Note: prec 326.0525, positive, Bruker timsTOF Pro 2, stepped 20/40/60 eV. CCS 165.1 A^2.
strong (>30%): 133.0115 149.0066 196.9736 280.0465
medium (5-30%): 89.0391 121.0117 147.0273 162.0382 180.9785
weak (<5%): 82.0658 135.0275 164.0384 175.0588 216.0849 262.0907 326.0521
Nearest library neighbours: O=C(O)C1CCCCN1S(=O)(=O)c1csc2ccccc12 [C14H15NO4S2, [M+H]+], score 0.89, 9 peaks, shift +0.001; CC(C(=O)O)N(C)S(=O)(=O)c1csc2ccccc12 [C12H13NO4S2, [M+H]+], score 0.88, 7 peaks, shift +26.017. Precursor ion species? [M+H]+. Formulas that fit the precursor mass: C8H12ClF4N3O4 (-0.1 ppm), C14H15NO4S2 (+3.0 ppm), C9H15F4NO3S2 (+7.0 ppm), C9H19ClF2NO3PS (-8.5 ppm), C12H6F3N5O3 (+9.1 ppm); 84 CHNOPSFCl formulas within 10 ppm. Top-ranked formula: C14H15NO4S2. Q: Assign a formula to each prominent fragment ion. 280.0465 C13H14NO2S2+; 196.9736 C8H5O2S2+; 180.9785 C8H5OS2+; 133.0115 C8H5S+. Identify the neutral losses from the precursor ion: CH2O2 (formic acid (or H2O + CO)) to 280.0465. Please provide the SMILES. C1(C(=O)O)N(S(=O)(=O)c2csc3ccccc23)CC1(C)C.
